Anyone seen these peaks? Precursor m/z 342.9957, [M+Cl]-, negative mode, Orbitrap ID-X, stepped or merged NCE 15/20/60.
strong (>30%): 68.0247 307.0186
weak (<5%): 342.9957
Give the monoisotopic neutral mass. 308.0273
What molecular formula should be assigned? C12H13BrN4O
Identify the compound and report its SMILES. CC(Cn1cncn1)C(=O)Nc1ccc(Br)cc1
